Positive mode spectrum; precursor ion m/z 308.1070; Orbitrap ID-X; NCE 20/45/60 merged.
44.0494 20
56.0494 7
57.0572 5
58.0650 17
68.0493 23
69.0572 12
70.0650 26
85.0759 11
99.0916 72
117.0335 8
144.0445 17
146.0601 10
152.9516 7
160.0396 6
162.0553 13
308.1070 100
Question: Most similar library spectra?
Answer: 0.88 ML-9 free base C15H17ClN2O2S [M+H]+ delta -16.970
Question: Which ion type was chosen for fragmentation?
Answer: [M+H]+
Question: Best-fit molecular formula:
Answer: C14H17N3O3S
Question: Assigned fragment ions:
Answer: 144.0445 C9H6NO+; 99.0916 C5H11N2+; 70.0650 C4H8N+; 68.0493 C4H6N+; 44.0494 C2H6N+
Question: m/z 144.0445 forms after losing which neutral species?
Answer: C5H12N2O2S
Question: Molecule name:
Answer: Hydroxyfasudil
Question: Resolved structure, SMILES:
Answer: O=c1[nH]ccc2c(S(=O)(=O)N3CCCNCC3)cccc12
